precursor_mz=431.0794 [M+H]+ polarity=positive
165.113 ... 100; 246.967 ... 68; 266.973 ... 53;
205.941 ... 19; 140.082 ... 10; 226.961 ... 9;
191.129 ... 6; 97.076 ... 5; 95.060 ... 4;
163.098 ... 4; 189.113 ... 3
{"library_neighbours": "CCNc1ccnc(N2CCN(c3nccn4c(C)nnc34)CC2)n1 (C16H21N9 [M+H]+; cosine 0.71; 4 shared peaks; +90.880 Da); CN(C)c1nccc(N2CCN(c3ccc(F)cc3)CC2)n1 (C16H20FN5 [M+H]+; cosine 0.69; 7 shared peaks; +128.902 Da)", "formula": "C16H18BrF3N6", "smiles": "CN(C)c1ccnc(N2CCN(c3ncc(Br)cc3C(F)(F)F)CC2)n1", "instrument": "Orbitrap ID-X", "collision_energy": "60% (normalized)"}
